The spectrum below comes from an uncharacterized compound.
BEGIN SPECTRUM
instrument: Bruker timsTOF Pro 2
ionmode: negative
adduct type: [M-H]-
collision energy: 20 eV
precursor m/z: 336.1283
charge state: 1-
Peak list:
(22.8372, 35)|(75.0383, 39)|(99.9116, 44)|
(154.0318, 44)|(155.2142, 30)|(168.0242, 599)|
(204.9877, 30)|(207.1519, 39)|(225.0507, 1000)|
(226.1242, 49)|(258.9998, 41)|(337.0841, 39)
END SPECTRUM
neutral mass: 337.1350
precursor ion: C15H16F2N5O2-
formula: C15H17F2N5O2
rdbe: 9
groups: amide, urea, benzene ring, pyrazole, aryl fluoride
smiles: CNC(=O)C(NC(=O)Nc1cc(C)nn1C)c1ccc(F)c(F)c1
